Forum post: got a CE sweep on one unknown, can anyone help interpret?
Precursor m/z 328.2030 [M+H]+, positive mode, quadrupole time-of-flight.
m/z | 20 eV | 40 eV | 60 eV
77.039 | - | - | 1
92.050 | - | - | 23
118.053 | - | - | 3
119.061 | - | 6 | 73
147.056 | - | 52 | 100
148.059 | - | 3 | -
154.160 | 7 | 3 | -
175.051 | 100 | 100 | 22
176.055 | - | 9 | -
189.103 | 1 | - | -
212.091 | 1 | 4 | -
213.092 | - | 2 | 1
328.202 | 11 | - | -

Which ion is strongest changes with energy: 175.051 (C9H7N2O2+) at the low end, 147.056 (C8H7N2O+) at the high end.
Write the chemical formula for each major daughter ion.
175.051 C9H7N2O2+; 147.056 C8H7N2O+; 119.061 C7H7N2+; 92.050 C6H6N+
Give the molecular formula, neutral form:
C19H25N3O2
Inferred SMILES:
Cn1c(=O)[nH]c2ccc(C(=O)N(CC3CCCCC3)C3CC3)cc21
